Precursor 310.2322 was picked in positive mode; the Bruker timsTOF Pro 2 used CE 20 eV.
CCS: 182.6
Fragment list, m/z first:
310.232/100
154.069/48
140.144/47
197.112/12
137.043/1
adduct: [M+H]+
neutral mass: 309.2239
fragments: 197.112 C10H17N2S+; 154.069 C8H12NS+; 140.144 C9H18N+
formula: C17H31N3S
smiles: CC1(C)CC(NCc2cnc(C(C)(C)C)s2)CC(C)(C)N1
